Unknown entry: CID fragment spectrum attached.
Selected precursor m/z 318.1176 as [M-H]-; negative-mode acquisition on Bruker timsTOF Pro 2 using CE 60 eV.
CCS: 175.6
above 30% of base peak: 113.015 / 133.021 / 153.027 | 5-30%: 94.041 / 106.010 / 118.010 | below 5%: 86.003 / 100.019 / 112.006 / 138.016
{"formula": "C15H15F2N5O", "name": "3,5-difluoro-4-{[2-(methoxymethyl)-5H,6H,7H,8H-[1,2,4]triazolo[1,5-a]pyridin-6-yl]amino}benzonitrile", "smiles": "COCc1nc2n(n1)CC(Nc1c(F)cc(C#N)cc1F)CC2"}
